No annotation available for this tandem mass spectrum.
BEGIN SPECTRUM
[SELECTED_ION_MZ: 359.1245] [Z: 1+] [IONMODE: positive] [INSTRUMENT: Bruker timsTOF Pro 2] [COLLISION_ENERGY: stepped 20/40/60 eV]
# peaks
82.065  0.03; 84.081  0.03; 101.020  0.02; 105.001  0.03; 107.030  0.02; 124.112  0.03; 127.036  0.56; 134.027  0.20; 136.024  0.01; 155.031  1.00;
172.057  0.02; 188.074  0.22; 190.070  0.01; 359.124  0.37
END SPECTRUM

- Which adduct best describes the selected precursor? [M+H]+
- what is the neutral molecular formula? C16H20F2N2O3S
- Compound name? N-[1-(cyclopropanesulfonyl)piperidin-4-yl]-4-(difluoromethyl)benzamide
- Compound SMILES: O=C(NC1CCN(S(=O)(=O)C2CC2)CC1)c1ccc(C(F)F)cc1
